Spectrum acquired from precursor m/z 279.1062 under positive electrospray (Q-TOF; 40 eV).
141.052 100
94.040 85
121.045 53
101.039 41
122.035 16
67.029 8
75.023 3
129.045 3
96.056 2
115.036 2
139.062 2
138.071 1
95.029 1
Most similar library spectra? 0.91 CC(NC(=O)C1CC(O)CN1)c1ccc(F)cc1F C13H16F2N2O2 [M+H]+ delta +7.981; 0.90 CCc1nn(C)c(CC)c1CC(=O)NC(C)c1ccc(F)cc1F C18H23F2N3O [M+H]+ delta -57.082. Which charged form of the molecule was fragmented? [M+H]+. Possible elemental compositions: C13H12F2N4O (+3.6 ppm), C15H18O3S (+4.5 ppm), C9H18ClF3N2O2 (-7.1 ppm); 26 CHNOPSFCl formulas within 10 ppm. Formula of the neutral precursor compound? C13H12F2N4O. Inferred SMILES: n1ccnc(C(=O)NC(C)c2ccc(F)cc2F)c1N. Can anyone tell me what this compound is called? 3-amino-N-[1-(2,4-difluorophenyl)ethyl]pyrazine-2-carboxamide.
